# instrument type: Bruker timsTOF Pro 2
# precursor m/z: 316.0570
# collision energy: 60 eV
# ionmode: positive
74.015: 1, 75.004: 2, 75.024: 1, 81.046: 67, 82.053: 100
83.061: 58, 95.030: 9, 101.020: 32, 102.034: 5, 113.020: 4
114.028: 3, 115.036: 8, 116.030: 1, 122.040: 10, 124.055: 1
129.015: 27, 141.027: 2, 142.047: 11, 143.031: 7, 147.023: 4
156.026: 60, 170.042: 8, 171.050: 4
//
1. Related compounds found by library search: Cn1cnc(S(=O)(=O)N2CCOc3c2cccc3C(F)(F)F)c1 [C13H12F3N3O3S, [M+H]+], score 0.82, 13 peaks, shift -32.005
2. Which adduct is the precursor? [M+H]+
3. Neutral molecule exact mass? 315.0489
4. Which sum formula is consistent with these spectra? C12H11F2N3O3S
5. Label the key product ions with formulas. 156.026 C7H4F2NO+; 129.015 C6H3F2O+; 101.020 C5H3F2+; 83.061 C4H7N2+; 82.053 C4H6N2+
6. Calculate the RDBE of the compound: 8
7. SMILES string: Cc1[nH]ncc1S(=O)(=O)N1CCOc2cc(F)c(F)cc21
8. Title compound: 6,7-difluoro-4-[(5-methyl-1H-pyrazol-4-yl)sulfonyl]-3,4-dihydro-2H-1,4-benzoxazine
